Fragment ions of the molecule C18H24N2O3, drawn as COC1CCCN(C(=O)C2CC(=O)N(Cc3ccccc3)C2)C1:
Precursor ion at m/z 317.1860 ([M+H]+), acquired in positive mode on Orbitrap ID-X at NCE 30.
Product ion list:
84.0804 32 C5H10N+
91.0538 999 C7H7+
120.0804 177 C8H10N+
170.1174 20 C9H16NO2+
175.0388 35
198.1124 268 C10H16NO3+
